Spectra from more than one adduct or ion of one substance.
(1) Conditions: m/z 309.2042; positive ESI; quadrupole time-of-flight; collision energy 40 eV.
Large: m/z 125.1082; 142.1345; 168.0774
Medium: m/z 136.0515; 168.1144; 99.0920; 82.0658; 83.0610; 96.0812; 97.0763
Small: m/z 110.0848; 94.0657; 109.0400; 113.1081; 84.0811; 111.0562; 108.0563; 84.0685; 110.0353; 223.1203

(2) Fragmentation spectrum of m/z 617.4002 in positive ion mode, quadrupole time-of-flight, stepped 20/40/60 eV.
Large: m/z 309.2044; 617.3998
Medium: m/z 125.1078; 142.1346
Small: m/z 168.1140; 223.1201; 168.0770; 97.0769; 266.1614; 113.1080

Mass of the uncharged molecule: 308.1969 from 309.2042 as [M+H]+, 308.1965 from 617.4002 as [2M+H]+.
FORMULA: C14H24N6O2
FRAGMENTS: from the [2M+H]+ precursor, 309.2044 C14H25N6O2+, 223.1201 C10H15N4O2+, 168.1140 C8H14N3O+, 142.1346 C7H16N3+, 125.1078 C7H13N2+
SMILES: C1CN2CCN1CC2CNC(=O)Nc1cnn(CCOC)c1
